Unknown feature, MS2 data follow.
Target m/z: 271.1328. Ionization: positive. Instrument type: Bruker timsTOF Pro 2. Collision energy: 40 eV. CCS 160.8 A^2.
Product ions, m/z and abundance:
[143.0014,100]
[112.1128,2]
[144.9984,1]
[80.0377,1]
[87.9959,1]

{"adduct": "[M+H]+", "neutral_mass": "270.1247", "precursor_ion": "C12H20ClN4O+", "fragments": "143.0014 C5H4ClN2O+", "formula": "C12H19ClN4O", "rdbe": "5", "smiles": "Cn1cc(Cl)c(C(=O)N2CCC(CCN)CC2)n1"}
